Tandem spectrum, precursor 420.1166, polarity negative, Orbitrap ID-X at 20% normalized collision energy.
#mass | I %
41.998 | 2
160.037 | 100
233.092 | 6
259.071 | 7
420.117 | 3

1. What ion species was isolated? [M-H]-
2. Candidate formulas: C13H24ClN9OS2 (+1.2 ppm), C20H18F3N3O4 (-2.5 ppm), C11H20F4N7O4P (-2.8 ppm), C20H24ClF4NS (-3.6 ppm); 101 CHNOPSFCl formulas within 5 ppm
3. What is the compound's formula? C20H18F3N3O4
4. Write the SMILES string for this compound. O=C(NCC1CC(=O)N(c2ccc3c(c2)OCO3)C1)Nc1cccc(C(F)(F)F)c1
